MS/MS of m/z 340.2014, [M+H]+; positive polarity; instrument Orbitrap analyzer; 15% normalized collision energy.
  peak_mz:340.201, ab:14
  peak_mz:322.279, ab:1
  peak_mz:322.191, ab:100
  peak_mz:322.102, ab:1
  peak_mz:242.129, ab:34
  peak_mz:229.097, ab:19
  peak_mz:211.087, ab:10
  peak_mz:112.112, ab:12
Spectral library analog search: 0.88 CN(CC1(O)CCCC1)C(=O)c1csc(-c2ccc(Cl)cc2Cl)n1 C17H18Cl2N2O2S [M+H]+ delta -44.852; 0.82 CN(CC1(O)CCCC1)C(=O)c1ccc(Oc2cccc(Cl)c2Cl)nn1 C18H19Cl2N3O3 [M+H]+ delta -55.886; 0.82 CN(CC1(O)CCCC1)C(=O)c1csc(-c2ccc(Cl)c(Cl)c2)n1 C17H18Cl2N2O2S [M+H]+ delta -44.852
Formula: C20H25N3O2
Candidate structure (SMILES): CN(CC1(O)CCCC1)C(=O)c1nn(-c2ccccc2)c2c1CCC2
